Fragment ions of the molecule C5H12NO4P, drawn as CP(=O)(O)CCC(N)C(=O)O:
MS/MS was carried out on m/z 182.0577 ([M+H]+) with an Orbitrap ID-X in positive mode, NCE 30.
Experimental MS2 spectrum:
{56.049, 100}, {119.026, 23}, {136.052, 81}, {137.036, 22}, {165.031, 2}
